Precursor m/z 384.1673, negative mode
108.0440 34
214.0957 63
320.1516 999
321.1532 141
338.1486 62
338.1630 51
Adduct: [M+HCOO]-
Candidate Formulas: C18H21N5O2 (-1.3 ppm), C13H21F4N5O (+2.6 ppm), C11H26N5O5P (+5.7 ppm), C10H22FN7O5 (+7.2 ppm); 30 CHNOPSFCl formulas within 10 ppm
Formula: C18H21N5O2
Fragments: 338.1630 C18H20N5O2-, 320.1516 C18H18N5O-, 108.0440 C6H6NO-
Smiles: Cc1cc(N2CCCC(O)(Cc3nc(C4CC4)no3)C2)c(C#N)cn1
Instrument: Bruker timsTOF Pro 2
Collision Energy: 20 eV
Ccs: 193.7
